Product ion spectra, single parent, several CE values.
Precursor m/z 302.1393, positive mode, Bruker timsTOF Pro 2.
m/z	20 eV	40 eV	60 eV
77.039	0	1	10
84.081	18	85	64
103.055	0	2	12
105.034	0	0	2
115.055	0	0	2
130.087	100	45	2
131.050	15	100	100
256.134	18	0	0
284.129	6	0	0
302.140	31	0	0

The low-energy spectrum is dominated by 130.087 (C6H12NO2+), the high-energy spectrum by 131.050 (C9H7O+).
Adduct	[M+H]+
Fragments	256.134 C16H18NO2+; 131.050 C9H7O+; 130.087 C6H12NO2+; 103.055 C8H7+; 84.081 C5H10N+
Formula	C17H19NO4
Smiles	O=C(O)C1CCCCN1C(=O)CCc1cc2ccccc2o1
